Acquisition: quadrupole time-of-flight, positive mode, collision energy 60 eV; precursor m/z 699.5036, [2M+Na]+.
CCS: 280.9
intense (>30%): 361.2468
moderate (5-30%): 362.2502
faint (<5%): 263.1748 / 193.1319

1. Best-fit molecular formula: C19H34N2O3
2. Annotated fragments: 361.2468 C19H34N2NaO3+
3. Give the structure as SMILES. CCC(C(=O)N1CCN(C2CCCC2O)CC1)C1(O)CCCCC1
